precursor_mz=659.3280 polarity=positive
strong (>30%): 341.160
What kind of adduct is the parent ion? [2M+Na]+. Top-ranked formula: C16H22N4O3. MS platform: Bruker timsTOF Pro 2. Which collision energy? 60 eV. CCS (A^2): 249.9.
